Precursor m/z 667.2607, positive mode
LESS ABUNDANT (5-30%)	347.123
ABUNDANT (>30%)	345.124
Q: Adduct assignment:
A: [2M+Na]+
Q: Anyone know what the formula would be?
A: C16H22N2O3S
Q: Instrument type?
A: Bruker timsTOF Pro 2
Q: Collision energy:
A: 20/40/60 eV combined
Q: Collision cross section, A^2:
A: 254.2
